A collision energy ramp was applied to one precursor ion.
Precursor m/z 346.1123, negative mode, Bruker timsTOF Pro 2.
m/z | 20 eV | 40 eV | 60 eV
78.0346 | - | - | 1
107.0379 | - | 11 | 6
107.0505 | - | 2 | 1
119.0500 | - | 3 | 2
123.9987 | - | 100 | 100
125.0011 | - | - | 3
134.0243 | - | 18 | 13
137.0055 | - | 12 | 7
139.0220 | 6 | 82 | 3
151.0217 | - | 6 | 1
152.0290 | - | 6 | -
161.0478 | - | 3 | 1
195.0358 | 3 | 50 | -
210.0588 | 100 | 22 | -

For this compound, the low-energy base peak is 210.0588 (C10H12NO2S-) and the high-energy base peak is 123.9987 (C6H4OS-).
adduct	[M-H]-
fragments	210.0588 C10H12NO2S-, 195.0358 C9H9NO2S-, 139.0220 C7H7OS-, 137.0055 C7H5OS-, 134.0243 C7H4NO2-, 123.9987 C6H4OS-, 107.0379 C6H5NO-
formula	C18H21NO4S
name	N-[(4-hydroxy-3-methoxyphenyl)methyl]-2-[(4-methoxyphenyl)sulfanyl]propanamide
smiles	COc1ccc(SC(C)C(=O)NCc2ccc(O)c(OC)c2)cc1
